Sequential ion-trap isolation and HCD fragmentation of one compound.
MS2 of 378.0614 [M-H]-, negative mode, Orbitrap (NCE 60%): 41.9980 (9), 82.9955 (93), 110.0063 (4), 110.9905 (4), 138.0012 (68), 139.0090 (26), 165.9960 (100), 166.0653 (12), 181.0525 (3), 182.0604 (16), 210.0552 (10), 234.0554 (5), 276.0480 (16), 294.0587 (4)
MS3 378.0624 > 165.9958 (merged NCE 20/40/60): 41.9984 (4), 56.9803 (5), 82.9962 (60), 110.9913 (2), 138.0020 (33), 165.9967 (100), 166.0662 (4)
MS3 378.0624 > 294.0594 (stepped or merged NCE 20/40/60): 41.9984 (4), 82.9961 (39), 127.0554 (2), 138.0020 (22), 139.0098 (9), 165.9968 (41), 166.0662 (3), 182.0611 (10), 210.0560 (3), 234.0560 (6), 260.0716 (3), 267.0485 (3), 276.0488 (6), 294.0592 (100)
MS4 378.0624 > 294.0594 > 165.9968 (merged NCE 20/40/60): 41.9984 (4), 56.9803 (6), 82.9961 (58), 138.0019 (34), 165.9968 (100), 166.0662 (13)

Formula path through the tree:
C21H16NO2S2- -(C14H12S)-> C7H4NO2S-
C21H16NO2S2- -(C4H4S)-> C17H12NO2S- -(C10H8)-> C7H4NO2S-
Predicted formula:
C21H17NO2S2
Can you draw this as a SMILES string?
O=C(NCC(O)(c1ccsc1)c1cccs1)c1cccc2ccccc12
